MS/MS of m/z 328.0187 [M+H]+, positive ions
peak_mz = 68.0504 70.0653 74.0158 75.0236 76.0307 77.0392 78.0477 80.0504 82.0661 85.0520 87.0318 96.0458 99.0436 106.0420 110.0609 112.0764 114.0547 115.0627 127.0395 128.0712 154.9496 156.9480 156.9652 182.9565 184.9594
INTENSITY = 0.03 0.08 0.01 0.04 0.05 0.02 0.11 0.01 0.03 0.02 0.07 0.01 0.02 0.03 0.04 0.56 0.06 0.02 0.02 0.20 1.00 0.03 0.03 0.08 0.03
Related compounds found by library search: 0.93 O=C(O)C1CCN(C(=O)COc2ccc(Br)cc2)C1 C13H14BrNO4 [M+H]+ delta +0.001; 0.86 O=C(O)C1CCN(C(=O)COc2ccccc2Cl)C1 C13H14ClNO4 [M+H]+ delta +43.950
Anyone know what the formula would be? C13H14BrNO4
Q: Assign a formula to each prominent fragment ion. 154.9496 C6H4Br+, 128.0712 C6H10NO2+, 112.0764 C6H10NO+, 78.0477 C6H6+, 70.0653 C4H8N+
What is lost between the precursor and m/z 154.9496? C7H11NO4
What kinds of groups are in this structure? carboxylic acid, amide, benzene ring, pyrrolidine, aryl bromide
SMILES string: O=C(O)C1CCN(C(=O)COc2cccc(Br)c2)C1
Instrument: Bruker timsTOF Pro 2
CE: 60 eV
Collision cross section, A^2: 169.5
